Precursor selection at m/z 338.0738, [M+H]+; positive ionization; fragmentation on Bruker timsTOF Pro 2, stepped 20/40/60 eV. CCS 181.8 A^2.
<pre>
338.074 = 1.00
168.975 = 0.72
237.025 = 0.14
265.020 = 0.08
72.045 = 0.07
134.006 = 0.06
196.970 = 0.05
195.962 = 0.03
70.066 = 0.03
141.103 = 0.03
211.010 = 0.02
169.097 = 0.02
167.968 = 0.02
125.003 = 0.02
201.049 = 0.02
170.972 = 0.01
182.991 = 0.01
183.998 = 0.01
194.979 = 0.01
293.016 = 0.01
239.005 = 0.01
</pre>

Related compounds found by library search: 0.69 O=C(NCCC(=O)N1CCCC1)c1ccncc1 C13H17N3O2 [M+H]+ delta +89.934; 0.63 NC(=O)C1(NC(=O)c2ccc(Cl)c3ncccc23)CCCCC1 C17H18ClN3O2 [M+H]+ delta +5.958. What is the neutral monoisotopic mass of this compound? 337.0652. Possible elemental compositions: C13H21ClNO3PS (-0.9 ppm), C8H18F2N3O5PS (-2.3 ppm), C15H13ClF5N (+2.5 ppm), C15H16ClN3O2S (+4.0 ppm), C9H16F4N3O2PS (+8.4 ppm); 96 CHNOPSFCl formulas within 10 ppm. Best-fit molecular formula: C15H16ClN3O2S. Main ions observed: 265.020 C12H10ClN2OS+; 237.025 C11H10ClN2S+; 196.970 C8H4ClNOS+; 195.962 C8H3ClNOS+; 141.103 C7H13N2O+; 134.006 C7H4NS+; 72.045 C3H6NO+; 70.066 C4H8N+. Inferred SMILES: CN(C)C(=O)C1CCCN1C(=O)c1cc2c(Cl)cncc2s1.
